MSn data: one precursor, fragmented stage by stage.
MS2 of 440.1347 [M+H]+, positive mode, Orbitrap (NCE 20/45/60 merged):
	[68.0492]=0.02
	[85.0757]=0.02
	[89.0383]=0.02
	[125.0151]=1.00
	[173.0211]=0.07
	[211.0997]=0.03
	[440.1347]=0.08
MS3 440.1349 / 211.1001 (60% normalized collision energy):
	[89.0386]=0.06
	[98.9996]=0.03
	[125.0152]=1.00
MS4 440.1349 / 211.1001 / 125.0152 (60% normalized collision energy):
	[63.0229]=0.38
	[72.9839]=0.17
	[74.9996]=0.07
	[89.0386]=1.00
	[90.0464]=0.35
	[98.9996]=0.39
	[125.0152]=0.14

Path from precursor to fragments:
C21H22ClF3N3O2+, minus C10H6F3NO2 gives C11H16ClN2+, minus C4H10N2 gives C7H6Cl+
Formula	C21H21ClF3N3O2
Name	CCR2 antagonist 4
Smiles	O=C(CNC(=O)c1cccc(C(F)(F)F)c1)NC1CCN(Cc2ccc(Cl)cc2)C1
